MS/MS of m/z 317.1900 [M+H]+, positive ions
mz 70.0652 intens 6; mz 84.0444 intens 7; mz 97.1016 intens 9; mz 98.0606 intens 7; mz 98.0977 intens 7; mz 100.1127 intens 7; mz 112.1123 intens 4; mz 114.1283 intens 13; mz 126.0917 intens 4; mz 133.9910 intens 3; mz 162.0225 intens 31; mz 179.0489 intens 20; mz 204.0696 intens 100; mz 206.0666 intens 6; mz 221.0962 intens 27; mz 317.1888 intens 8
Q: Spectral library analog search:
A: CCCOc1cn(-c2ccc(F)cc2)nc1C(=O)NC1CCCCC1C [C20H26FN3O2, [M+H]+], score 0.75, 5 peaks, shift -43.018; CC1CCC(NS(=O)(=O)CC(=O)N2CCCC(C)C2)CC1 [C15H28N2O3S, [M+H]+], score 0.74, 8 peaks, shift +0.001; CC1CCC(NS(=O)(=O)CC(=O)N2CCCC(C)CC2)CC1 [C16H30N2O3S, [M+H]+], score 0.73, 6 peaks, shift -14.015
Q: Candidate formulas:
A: C23H24O (0.0 ppm), C15H28N2O3S (+2.1 ppm), C10H26F2N6OS (-9.4 ppm), C13H27F3N2OS (+9.8 ppm); 21 CHNOPSFCl formulas within 10 ppm
Q: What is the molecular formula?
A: C15H28N2O3S
Q: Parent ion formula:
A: C15H29N2O3S+
Q: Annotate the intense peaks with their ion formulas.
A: 221.0962 C8H17N2O3S+; 204.0696 C8H14NO3S+; 162.0225 C5H8NO3S+
Q: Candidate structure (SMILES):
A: CC1CCC(NS(=O)(=O)CC(=O)N(C(C)C)C2CC2)CC1
Q: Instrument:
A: Bruker timsTOF Pro 2
Q: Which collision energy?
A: 20/40/60 eV combined
Q: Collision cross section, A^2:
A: 177.7
